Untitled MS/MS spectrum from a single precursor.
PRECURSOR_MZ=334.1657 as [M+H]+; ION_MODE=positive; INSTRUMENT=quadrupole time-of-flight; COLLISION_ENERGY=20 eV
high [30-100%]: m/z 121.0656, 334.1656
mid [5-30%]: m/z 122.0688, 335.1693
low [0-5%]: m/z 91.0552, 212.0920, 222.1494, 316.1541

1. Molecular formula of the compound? C18H23NO5
2. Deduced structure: COc1cccc(CN(CC2CCCO2)C(=O)C2CC2C(=O)O)c1
